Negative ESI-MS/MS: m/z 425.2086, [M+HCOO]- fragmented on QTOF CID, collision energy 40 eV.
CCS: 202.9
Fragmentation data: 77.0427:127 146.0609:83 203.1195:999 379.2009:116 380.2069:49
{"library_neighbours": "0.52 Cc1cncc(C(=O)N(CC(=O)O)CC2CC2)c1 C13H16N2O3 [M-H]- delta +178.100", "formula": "C23H28N2O3", "fragments": "379.2009 C23H27N2O3-; 203.1195 C12H15N2O-; 146.0609 C9H8NO-", "groups": "amide; benzene ring; piperidine", "smiles": "CCOc1ccccc1CCC(=O)N1CCC(NC(=O)c2ccccc2)CC1", "name": "N-{1-[3-(2-ethoxyphenyl)propanoyl]piperidin-4-yl}benzamide"}
